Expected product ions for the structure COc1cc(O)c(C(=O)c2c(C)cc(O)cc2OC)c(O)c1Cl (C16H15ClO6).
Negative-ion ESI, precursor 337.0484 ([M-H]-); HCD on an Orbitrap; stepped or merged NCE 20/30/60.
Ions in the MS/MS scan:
122.037 3
130.991 2
149.024 3
170.037 11
183.957 4
198.032 34
198.980 8
226.027 6
239.034 4
260.995 2
262.003 9
289.997 28
305.021 100
337.047 5
